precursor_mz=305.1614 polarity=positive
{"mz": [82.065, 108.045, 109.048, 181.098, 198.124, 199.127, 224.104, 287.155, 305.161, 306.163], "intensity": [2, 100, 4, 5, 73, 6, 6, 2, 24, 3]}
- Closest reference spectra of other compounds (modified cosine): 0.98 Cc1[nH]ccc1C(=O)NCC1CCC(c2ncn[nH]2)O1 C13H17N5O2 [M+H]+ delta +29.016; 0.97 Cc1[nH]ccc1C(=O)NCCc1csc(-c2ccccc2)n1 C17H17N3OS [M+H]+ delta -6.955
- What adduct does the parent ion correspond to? [M+H]+
- What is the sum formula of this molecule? C15H20N4O3
- Which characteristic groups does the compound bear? amide, pyrazole
- Identify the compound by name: N-[(3S,4S)-4-[(1-ethyl-1H-pyrazol-4-yl)oxy]oxolan-3-yl]-3-methyl-1H-pyrrole-2-carboxamide
- Write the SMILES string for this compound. O1CC(NC(=O)c2[nH]ccc2C)C(Oc2cnn(CC)c2)C1
- MS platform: Bruker timsTOF Pro 2
- Collision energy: 20 eV
- CCS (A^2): 167.7
